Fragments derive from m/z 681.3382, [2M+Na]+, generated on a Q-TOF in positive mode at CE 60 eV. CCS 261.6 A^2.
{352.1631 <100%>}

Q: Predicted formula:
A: C18H23N3O3
